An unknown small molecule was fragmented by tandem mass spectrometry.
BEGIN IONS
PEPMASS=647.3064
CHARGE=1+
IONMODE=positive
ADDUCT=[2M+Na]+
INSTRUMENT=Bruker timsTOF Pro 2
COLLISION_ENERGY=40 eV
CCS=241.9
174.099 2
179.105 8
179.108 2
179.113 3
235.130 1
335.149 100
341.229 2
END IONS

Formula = C17H20N4O2
Groups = amide; pyridine; piperidine; pyrazole
Smiles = O=C(c1ccc(C2CC2)nc1O)N1CCCC(c2ccn[nH]2)C1
